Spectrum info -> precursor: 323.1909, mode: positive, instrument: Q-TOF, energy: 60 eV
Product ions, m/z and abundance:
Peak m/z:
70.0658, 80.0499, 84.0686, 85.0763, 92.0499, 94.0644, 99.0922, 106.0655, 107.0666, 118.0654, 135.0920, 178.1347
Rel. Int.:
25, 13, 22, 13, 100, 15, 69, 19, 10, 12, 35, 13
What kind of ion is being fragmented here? [M+H]+
Formula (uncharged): C16H26N4OS
Compound: N-[1-(methylsulfanyl)butan-2-yl]-4-[(pyridin-2-yl)methyl]piperazine-1-carboxamide
In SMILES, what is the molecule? CCC(CSC)NC(=O)N1CCN(Cc2ccccn2)CC1
